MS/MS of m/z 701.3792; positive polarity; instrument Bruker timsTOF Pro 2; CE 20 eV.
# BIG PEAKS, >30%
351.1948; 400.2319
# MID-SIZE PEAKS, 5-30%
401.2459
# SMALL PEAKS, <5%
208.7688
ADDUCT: [2M+H]+
FORMULA: C19H22N6O
FRAGMENTS: 351.1948 C19H23N6O+
